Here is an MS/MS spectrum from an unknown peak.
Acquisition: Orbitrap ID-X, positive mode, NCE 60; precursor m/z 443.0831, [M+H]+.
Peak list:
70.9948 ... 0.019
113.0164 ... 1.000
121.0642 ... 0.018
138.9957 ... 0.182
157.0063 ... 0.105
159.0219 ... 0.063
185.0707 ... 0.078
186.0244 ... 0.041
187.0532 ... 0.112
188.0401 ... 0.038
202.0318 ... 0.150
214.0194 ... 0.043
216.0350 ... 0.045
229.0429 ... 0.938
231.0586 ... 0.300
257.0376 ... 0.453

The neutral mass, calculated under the [M+H]+ assumption, is 443.0831 - 1.0073 = 442.0758 Da.
Entry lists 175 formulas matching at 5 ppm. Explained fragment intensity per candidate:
C17H16F2N4O6S -0.1 ppm, 100%
C14H19N8O3PS2 -0.2 ppm, 100%
C15H19ClN8O2S2 -0.6 ppm, 100%
C13H15FN10O3S2 +0.9 ppm, 100%
C20H18N4O4S2 -2.5 ppm, 100%
Parsimony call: C20H18N4O4S2 (-2.5 ppm, RDBE 14) beats C17H16F2N4O6S, which covers the fragments equally but needs more heteroatom kinds.
Top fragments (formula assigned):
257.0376 C13H9N2O2S+, loss of C7H10N2O2S
231.0586 C12H11N2OS+, loss of C8H8N2O3S
229.0429 C12H9N2OS+, loss of C8H10N2O3S
138.9957 C5H3N2OS+, loss of C15H16N2O3S
113.0164 C4H5N2S+, loss of C16H14N2O4S
Fragmentation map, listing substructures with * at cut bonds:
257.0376 *C(=O)c1sc2nc3ccc(OC)cc3cc2c1N
231.0586 *c1sc2nc3ccc(OC)cc3cc2c1N
229.0429 *c1sc2nc3ccc(OC)cc3cc2c1N
113.0164 *Cc1csc(N*)n1
Best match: ethyl (2-{[(3-amino-6-methoxythieno[2,3-b]quinolin-2-yl)carbonyl]amino}-1,3-thiazol-4-yl)acetate (C20H18N4O4S2), SMILES CCOC(=O)Cc1csc(NC(=O)c2sc3nc4ccc(OC)cc4cc3c2N)n1
